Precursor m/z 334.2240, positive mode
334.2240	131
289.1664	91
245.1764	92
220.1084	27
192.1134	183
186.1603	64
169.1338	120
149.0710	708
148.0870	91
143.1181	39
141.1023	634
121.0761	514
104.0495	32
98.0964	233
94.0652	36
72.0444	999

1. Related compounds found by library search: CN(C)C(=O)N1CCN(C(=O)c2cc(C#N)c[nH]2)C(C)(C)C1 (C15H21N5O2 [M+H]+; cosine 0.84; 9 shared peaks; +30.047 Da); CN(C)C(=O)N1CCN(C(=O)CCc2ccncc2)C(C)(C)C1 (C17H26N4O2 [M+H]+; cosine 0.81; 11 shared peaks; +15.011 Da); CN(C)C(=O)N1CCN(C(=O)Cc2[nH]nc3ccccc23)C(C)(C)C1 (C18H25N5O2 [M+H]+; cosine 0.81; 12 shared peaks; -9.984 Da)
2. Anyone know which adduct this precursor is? [M+H]+
3. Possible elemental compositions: C17H27N5O2 (+0.7 ppm), C14H28FN5O3 (-2.7 ppm), C12H28ClN9 (+3.3 ppm), C15H32N3O3P (-4.2 ppm), C16H32ClN3O2 (-4.7 ppm); 8 CHNOPSFCl formulas within 5 ppm
4. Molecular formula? C17H27N5O2
5. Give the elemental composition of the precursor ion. C17H28N5O2+
6. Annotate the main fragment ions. 149.0710 C8H9N2O+; 141.1023 C7H13N2O+; 121.0761 C7H9N2+; 98.0964 C6H12N+; 72.0444 C3H6NO+
7. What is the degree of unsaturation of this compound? 7
8. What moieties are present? amide; urea; piperazine; imidazole
9. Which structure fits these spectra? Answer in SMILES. CN(C)C(=O)N1CCN(C(=O)C2CCn3cncc3C2)C(C)(C)C1
10. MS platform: Orbitrap ID-X
11. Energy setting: NCE 45%
